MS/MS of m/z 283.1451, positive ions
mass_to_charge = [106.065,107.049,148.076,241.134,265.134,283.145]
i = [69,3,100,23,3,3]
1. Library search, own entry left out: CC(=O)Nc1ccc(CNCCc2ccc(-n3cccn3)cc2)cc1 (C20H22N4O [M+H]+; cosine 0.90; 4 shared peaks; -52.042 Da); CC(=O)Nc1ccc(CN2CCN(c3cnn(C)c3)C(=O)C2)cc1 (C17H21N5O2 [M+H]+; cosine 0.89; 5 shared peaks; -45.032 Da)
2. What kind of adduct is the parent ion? [M+H]+
3. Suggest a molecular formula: C17H18N2O2
4. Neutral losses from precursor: C2H2O (ketene) to 241.134
5. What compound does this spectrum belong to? 4',4''-Methylenebis(acetanilide)
6. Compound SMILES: CC(=O)Nc1ccc(Cc2ccc(NC(C)=O)cc2)cc1
7. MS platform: Orbitrap ID-X
8. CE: 20% (normalized)
